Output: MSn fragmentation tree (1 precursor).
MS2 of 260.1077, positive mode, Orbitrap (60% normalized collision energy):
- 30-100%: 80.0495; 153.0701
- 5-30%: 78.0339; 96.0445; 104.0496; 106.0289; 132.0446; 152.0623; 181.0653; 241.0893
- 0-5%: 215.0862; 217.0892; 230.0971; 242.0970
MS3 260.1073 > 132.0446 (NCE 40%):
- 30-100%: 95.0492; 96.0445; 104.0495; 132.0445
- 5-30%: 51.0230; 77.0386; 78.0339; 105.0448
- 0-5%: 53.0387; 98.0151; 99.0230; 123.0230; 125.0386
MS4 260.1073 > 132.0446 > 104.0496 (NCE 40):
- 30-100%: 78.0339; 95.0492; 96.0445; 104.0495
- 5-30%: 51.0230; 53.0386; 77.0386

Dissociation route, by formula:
C18H14NO+ -(C10H8)-> C8H6NO+ -(CO)-> C7H6N+
1. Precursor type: [M+H]+
2. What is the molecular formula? C18H13NO
3. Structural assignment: O=C(C=Cc1ccc2ccccc2c1)c1cccnc1
